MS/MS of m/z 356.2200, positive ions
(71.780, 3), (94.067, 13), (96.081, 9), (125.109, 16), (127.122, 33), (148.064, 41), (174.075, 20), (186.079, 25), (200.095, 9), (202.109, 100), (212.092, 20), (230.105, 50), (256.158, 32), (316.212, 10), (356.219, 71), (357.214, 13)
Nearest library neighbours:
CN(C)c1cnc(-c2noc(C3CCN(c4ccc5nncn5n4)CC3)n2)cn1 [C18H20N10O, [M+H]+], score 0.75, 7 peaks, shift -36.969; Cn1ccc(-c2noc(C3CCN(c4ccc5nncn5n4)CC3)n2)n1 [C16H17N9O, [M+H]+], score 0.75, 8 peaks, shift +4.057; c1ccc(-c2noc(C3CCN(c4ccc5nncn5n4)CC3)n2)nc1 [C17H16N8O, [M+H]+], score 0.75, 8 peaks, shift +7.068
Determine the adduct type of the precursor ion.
[M+H]+
Formulas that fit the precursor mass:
C18H25N7O (+1.9 ppm), C14H30FN3O6 (+2.4 ppm), C22H29NO3 (-5.7 ppm), C15H29N7OS (-7.6 ppm); 34 CHNOPSFCl formulas within 10 ppm
Formula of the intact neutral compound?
C18H25N7O
Substructures:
amide, tertiary amine, piperidine, piperazine, pyrrolidine
Can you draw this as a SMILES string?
CN1CC2CCC(C1)N2C(=O)C1CCN(c2ccc3nncn3n2)CC1
Any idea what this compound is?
3-methyl-8-(1-{[1,2,4]triazolo[4,3-b]pyridazin-6-yl}piperidine-4-carbonyl)-3,8-diazabicyclo[3.2.1]octane
MS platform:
Bruker timsTOF Pro 2
CE:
40 eV
CCS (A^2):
199.1
